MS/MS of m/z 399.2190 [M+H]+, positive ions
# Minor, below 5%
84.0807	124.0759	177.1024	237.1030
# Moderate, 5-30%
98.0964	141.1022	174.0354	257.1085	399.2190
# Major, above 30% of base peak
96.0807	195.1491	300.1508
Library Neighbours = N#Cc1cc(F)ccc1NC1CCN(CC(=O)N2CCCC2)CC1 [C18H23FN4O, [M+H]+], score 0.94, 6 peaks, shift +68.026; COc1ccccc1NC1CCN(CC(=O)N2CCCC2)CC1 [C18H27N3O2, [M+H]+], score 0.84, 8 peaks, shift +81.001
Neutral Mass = 398.2118
Candidate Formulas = C22H27FN4O2 (-0.2 ppm), C14H31FN6O4S (+1.4 ppm), C17H30F4N4S (-2.5 ppm); 35 CHNOPSFCl formulas within 5 ppm
Formula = C22H27FN4O2
Fragments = 300.1508 C17H19FN3O+, 257.1085 C15H14FN2O+, 195.1491 C11H19N2O+, 174.0354 C10H5FNO+, 141.1022 C7H13N2O+, 98.0964 C6H12N+, 96.0807 C6H10N+, 84.0807 C5H10N+
Diagnostic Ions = 84.0807 = tetrahydropyridinium (piperidine type)
Groups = amide; tertiary amine; benzene ring; pyridine; piperidine; pyrrolidine; aryl fluoride
Smiles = CN(C(=O)c1cc2cccnc2cc1F)C1CCN(CC(=O)N2CCCC2)CC1
Instrument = Orbitrap ID-X
Collision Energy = NCE 30
